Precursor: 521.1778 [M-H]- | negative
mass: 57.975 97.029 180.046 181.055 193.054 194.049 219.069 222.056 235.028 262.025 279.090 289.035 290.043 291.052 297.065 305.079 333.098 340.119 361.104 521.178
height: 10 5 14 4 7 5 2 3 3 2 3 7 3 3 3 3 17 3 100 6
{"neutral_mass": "522.1861", "candidate_formulas": "C18H35Cl2F2N6O3P (-0.5 ppm), C23H28F2N6O4S (-1.9 ppm), C14H36ClN10O3PS2 (+2.2 ppm); 225 CHNOPSFCl formulas within 5 ppm", "formula": "C23H28F2N6O4S", "smiles": "CCCSc1nc(NC2CC2c2ccc(F)c(F)c2)c2nnn(C3CC(OCCO)C(O)C3O)c2n1", "name": "Ticagrelor", "instrument": "Orbitrap ID-X", "collision_energy": "NCE 30%"}
